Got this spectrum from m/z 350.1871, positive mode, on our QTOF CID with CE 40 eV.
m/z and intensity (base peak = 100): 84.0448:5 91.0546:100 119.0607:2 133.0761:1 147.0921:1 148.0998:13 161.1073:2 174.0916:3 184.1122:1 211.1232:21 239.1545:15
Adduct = [M+H]+
Formula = C21H23N3O2
Groups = amide; lactam; aniline nitrogen; benzene ring
Smiles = O=C1CCC(C(=O)N2CCCN(Cc3ccccc3)c3ccccc32)N1
Name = (5R)-5-(5-benzyl-2,3,4,5-tetrahydro-1H-1,5-benzodiazepine-1-carbonyl)pyrrolidin-2-one
